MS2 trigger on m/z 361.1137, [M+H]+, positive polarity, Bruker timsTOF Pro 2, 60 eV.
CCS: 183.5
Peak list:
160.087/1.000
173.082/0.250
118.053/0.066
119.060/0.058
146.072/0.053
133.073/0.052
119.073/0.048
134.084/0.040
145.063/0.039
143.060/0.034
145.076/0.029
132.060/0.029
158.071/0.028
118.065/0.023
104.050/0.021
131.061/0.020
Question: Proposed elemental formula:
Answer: C17H17FN4O2S
Question: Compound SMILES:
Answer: CC(NS(=O)(=O)Cc1ccc(F)cc1)c1ccc(-n2cncn2)cc1
Question: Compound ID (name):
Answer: 1-(4-fluorophenyl)-N-{1-[4-(1H-1,2,4-triazol-1-yl)phenyl]ethyl}methanesulfonamide
